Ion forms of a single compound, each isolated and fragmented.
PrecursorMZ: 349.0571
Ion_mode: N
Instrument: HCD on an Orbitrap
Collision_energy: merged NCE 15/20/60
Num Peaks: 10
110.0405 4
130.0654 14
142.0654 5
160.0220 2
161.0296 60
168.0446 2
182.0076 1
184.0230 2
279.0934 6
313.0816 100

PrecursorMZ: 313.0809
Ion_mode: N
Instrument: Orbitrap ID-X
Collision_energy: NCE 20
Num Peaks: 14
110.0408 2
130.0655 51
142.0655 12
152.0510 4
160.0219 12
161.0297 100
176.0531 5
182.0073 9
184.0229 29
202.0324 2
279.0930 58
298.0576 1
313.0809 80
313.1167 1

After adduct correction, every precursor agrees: 314.0877 from 349.0571 as [M+Cl]-, 314.0882 from 313.0809 as [M-H]-.
1. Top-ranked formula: C17H15FN2OS
2. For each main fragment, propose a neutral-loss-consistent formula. from the [M+Cl]- precursor, 130.0654 C9H8N-; 110.0405 C6H5FN-
3. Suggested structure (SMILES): c1(NC(=O)CSc2c(C)[nH]c3ccccc23)ccc(F)cc1
